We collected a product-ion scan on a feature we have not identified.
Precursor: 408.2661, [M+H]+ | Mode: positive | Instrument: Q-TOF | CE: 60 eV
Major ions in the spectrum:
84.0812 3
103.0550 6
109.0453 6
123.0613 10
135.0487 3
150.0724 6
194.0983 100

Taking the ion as [M+H]+, the neutral mass is 408.2661 - 1.0073 = 407.2588 Da.
Of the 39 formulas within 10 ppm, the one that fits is C22H34FN3O3 (+1.0 ppm, RDBE 7).
Working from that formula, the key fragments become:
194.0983 C11H13FNO+, loss of C11H22N2O2
150.0724 C9H9FN+, loss of C13H26N2O3
109.0453 C7H6F+, loss of C15H29N3O3; fluorobenzyl
Note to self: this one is C(C(=O)NCC(C)(C)N1CCC(OC)CC1)(c1cccc(F)c1)N1CCOCC1, C22H34FN3O3.
